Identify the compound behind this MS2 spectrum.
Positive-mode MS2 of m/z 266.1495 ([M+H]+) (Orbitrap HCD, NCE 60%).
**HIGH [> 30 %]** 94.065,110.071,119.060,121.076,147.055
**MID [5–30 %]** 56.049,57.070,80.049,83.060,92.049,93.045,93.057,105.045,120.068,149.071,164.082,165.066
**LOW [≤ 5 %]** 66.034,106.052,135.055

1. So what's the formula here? C13H19N3O3
2. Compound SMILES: O=C1CC(C(=O)O)C(c2cnn(C)c2)N1C(C)(C)C
